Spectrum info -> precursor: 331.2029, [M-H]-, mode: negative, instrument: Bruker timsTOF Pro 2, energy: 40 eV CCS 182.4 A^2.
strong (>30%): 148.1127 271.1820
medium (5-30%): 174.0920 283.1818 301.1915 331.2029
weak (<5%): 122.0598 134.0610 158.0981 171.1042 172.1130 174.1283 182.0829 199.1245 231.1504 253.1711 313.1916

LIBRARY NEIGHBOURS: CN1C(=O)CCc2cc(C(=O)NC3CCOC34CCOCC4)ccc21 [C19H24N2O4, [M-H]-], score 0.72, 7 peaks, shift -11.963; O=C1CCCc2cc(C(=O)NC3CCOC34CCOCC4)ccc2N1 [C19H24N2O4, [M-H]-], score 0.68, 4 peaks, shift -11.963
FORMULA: C19H28N2O3
GROUPS: amide; tertiary amine; benzene ring; morpholine
SMILES: Cc1cccc(C(C)C)c1NC(=O)CN1CCOC2COCCC21
NAME: rac-2-[(4aR,8aR)-octahydropyrano[3,4-b][1,4]oxazin-1-yl]-N-[2-methyl-6-(propan-2-yl)phenyl]acetamide
